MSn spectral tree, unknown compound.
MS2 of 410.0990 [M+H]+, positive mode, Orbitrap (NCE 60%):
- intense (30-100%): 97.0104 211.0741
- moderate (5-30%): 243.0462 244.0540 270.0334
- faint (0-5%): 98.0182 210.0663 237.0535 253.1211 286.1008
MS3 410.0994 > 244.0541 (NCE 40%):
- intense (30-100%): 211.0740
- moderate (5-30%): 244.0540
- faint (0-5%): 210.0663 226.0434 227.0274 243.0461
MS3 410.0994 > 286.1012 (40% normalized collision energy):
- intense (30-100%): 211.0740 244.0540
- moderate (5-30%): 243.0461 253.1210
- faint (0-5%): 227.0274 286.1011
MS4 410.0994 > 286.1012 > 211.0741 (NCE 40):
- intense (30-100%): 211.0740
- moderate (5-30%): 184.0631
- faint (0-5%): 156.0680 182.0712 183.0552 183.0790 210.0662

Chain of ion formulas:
C21H20N3O2S2+ -(C9H10OS)-> C12H10N3OS+
C21H20N3O2S2+ -(C6H4OS)-> C15H16N3OS+
- From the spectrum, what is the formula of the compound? C21H19N3O2S2
- SMILES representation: S1c2cc(NC(=O)Cc3ccsc3)ccc2N(C(C)C)C(=O)c2cccnc21
